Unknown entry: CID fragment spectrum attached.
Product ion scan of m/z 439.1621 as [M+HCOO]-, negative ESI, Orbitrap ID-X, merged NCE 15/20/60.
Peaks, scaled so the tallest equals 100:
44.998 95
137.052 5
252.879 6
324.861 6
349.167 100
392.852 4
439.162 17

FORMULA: C18H23FN4O5
GROUPS: amide, alcohol, aniline nitrogen, carbamate, benzene ring, piperazine, aryl fluoride
SMILES: CC(=O)NCC1CN(c2ccc(N3CCN(C(=O)CO)CC3)c(F)c2)C(=O)O1
NAME: Eperezolid
